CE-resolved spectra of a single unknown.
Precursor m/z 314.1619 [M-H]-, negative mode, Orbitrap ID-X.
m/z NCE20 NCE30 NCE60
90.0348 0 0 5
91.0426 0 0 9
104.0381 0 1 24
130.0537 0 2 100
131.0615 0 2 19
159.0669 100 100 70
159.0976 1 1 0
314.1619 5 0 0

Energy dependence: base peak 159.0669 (C8H7N4-) at low CE -> 130.0537 (C8H6N2-) at high CE.
1. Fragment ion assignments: 159.0669 C8H7N4-; 131.0615 C8H7N2-; 130.0537 C8H6N2-; 104.0381 C6H4N2-
2. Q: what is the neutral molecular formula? C16H21N5O2
3. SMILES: c1cnnn1-c1cccc(NC(=O)NCC2(CCOC)CC2)c1
